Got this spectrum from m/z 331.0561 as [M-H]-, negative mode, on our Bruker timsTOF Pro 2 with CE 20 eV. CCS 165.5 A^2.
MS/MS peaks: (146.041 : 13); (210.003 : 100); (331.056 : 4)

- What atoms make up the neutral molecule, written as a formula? C16H13FN2O3S
- Major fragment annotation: 210.003 C9H5FNO2S-; 146.041 C9H5FN-
- Groups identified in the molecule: phenol, aniline nitrogen, sulfonamide, benzene ring, pyridine, aryl fluoride
- Compound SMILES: c1(C)cccc(O)c1NS(=O)(=O)c1ccc(F)c2ncccc12
